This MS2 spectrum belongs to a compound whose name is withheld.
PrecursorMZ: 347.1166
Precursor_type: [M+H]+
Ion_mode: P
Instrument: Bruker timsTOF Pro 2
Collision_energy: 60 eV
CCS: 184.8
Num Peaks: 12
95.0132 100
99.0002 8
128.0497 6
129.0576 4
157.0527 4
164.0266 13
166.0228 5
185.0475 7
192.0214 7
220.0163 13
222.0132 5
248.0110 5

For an [M+H]+ ion, the uncharged species has mass 347.1166 - 1.0073 = 346.1093 Da.
Formula: C18H19ClN2O3, +2.6 ppm, RDBE 10 (one of 92 candidates at 10 ppm).
How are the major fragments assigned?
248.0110 C12H7ClNO3+, loss of C6H13N
220.0163 C11H7ClNO2+, loss of C7H13NO
192.0214 C10H7ClNO+, loss of C8H13NO2
164.0266 C9H7ClN+, loss of C9H13NO3
95.0132 C5H3O2+, loss of C13H17ClN2O
Interpreted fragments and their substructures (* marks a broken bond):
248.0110 *C(=O)c1cc(NC(=O)c2ccco2)ccc1Cl
220.0163 *c1cc(NC(=O)c2ccco2)ccc1Cl
95.0132 *C(=O)c1ccco1
Identified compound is N-[4-chloro-3-(cyclohexylcarbamoyl)phenyl]furan-2-carboxamide; C18H19ClN2O3; O=C(Nc1ccc(Cl)c(C(=O)NC2CCCCC2)c1)c1ccco1
